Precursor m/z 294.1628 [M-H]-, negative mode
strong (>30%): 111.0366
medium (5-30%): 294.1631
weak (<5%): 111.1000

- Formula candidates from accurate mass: C15H22FN3O2 (+1.6 ppm), C10H23ClFN7 (+4.5 ppm), C10H25N5O3S (+7.7 ppm); 14 CHNOPSFCl formulas within 10 ppm
- What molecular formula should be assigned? C15H22FN3O2
- Notes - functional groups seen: urea; pyridine; aryl fluoride
- Any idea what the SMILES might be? CC(C)(C)C1OCCC1CNC(=O)Nc1ccncc1F
- Instrument: Bruker timsTOF Pro 2
- CE: 20 eV
- Collision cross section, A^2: 174.4
